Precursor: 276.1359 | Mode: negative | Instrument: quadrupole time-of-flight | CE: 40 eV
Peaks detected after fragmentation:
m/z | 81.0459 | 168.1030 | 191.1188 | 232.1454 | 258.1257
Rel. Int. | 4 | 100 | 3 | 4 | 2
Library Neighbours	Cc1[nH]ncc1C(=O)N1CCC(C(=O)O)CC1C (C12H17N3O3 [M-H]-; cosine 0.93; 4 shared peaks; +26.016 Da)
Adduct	[M-H]-
Formula	C14H19N3O3
Precursor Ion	C14H18N3O3-
Groups	carboxylic acid, amide, pyrrolidine, pyrazole
Smiles	C12CCCCC1CC(C(=O)O)N2C(=O)c1cn[nH]c1C
Name	1-(5-methyl-1H-pyrazole-4-carbonyl)-octahydro-1H-indole-2-carboxylic acid
